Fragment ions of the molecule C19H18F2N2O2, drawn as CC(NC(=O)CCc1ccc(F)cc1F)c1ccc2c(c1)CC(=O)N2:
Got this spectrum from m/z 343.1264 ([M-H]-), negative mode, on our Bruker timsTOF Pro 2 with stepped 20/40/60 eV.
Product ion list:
**DOMINANT (>30%)** 158.061 [C10H8NO-], 164.052 [C9H7FNO-], 343.127 [C19H17F2N2O2-]
**INTERMEDIATE (5-30%)** 157.054 [C10H7NO-], 162.036 [C9H5FNO-]
**MINOR (<5%)** 134.041 [C8H5FN-], 146.041 [C9H5FN-], 323.120 [C19H16FN2O2-]
